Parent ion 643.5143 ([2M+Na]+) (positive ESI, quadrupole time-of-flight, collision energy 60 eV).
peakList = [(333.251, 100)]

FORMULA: C18H34N2O2
PRECURSOR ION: C36H68N4NaO4+
FRAGMENTS: 333.251 C18H34N2NaO2+
